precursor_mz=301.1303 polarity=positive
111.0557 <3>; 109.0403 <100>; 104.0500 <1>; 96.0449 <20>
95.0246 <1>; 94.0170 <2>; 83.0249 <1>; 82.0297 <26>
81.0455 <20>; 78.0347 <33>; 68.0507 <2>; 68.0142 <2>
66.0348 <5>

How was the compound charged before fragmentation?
[M+H]+
Candidate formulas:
C10H19F3N4OS (-0.5 ppm), C15H16N4O3 (+2.6 ppm), C14H21ClN2O3 (-3.5 ppm), C10H17ClN8O (+5.5 ppm); 37 CHNOPSFCl formulas within 10 ppm
Formula:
C15H16N4O3
What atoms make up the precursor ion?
C15H17N4O3+
Product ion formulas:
109.0403 C5H5N2O+, 96.0449 C5H6NO+, 82.0297 C4H4NO+, 81.0455 C4H5N2+, 78.0347 C5H4N+
The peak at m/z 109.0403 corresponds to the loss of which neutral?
C10H12N2O2
Compute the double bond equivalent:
10
Compound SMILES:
COc1nccc(C(=O)N2CCC(Oc3ccccn3)C2)n1
Compound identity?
2-methoxy-4-[3-(pyridin-2-yloxy)pyrrolidine-1-carbonyl]pyrimidine
Which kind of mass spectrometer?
Bruker timsTOF Pro 2
CE:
60 eV
Collision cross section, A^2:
162.1
